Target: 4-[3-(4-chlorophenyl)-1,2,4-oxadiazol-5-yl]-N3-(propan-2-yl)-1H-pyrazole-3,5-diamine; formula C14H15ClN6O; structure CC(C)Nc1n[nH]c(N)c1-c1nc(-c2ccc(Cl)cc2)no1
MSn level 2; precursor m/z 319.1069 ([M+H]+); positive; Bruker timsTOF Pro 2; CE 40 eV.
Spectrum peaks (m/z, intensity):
Peak m/z   intensity
---------------------
94.0656    66
97.0512    35
107.0609   29
121.0766   167
122.0718   28
125.0462   1000
125.0830   43
127.0621   100
139.0984   139
149.0827   878
150.0417   120
153.0214   29
165.0775   53
167.0933   198
204.0328   50
260.0342   877
277.0601   143
